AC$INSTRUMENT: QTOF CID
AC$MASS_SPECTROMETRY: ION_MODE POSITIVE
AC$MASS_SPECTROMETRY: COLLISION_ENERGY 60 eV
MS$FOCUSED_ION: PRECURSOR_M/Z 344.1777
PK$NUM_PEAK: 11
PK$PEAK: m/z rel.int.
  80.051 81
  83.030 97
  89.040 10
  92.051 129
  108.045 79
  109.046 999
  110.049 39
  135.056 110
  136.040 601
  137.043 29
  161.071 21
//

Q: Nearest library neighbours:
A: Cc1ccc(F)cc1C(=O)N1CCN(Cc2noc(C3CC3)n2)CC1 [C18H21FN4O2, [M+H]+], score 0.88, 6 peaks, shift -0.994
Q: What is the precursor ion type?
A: [M+H]+
Q: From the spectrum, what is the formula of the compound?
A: C19H22FN3O2
Q: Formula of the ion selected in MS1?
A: C19H23FN3O2+
Q: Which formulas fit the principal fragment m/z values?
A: 136.040 C7H6NO2+, 109.046 C7H6F+
Q: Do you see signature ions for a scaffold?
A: 109.046 = fluorobenzyl
Q: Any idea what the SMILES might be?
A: Cc1cc(=O)c(C(=O)N2CCCN(Cc3ccc(F)cc3)CC2)c[nH]1
Q: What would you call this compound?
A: 5-{4-[(4-fluorophenyl)methyl]-1,4-diazepane-1-carbonyl}-2-methyl-1,4-dihydropyridin-4-one
